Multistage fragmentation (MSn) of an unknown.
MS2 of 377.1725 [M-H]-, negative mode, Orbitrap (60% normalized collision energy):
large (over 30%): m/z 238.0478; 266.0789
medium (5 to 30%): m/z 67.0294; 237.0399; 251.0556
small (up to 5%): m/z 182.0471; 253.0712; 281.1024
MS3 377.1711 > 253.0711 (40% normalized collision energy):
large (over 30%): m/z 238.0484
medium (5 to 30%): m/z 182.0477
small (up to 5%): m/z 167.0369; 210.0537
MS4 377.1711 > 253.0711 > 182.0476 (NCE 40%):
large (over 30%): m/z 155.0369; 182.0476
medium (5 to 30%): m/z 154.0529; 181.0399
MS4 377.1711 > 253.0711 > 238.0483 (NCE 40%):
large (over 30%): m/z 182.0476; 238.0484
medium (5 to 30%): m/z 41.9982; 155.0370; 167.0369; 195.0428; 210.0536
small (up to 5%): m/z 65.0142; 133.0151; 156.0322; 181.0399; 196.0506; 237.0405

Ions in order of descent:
C20H21N6O2- -(C7H12N2)-> C13H9N4O2- -(CH3)-> C12H6N4O2-
Formula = C20H22N6O2
Smiles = CCn1nccc1C(=O)Nc1cc(-c2cc3c(OC)cccc3n2CC)[nH]n1
